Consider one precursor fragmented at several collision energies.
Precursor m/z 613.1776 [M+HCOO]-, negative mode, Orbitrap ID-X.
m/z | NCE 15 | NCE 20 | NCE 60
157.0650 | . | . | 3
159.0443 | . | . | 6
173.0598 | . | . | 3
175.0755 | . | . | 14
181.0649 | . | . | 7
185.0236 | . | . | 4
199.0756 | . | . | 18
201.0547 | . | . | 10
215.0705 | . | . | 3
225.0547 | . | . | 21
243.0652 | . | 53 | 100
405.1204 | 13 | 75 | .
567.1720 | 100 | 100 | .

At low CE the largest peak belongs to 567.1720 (C26H31O14-); by high CE, 243.0652 (C14H11O4-) is largest.
Q: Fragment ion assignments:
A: 567.1720 C26H31O14-; 405.1204 C20H21O9-; 243.0652 C14H11O4-; 225.0547 C14H9O3-; 199.0756 C13H11O2-
Q: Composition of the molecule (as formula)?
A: C26H32O14
Q: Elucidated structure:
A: C(O)C1OC(Oc2ccc(C=Cc3cc(O)cc(OC4OC(CO)C(O)C(O)C4O)c3)c(O)c2)C(O)C(O)C1O
Q: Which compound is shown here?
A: Mulberroside A
Q: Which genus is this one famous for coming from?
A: Morus
